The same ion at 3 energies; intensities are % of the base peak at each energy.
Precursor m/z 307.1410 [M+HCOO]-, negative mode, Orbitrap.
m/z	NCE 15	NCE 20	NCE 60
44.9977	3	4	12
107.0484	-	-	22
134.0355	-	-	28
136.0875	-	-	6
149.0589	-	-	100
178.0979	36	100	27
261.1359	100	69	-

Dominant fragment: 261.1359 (C13H17N4O2-) at low energy, 149.0589 (C7H7N3O-) at high energy.
What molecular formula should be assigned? C13H18N4O2
Translate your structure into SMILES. CCN(C(C)=O)c1ccc(NC(=O)NC2CC2)cn1
